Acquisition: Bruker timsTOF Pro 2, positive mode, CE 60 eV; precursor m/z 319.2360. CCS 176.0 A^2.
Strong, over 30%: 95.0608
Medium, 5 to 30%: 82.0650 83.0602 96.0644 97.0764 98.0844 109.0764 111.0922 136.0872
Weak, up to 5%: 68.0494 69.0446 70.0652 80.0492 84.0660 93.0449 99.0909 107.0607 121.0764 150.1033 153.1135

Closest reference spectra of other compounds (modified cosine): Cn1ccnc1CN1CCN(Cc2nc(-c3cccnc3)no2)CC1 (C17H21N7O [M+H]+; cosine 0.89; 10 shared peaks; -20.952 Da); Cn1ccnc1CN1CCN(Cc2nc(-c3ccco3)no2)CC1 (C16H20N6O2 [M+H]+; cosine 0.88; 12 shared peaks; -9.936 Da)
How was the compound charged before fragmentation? [M+H]+
Give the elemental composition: C15H26N8
Rings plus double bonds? 7
Proposed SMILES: CCCCn1nnnc1CN1CCN(Cc2nccn2C)CC1
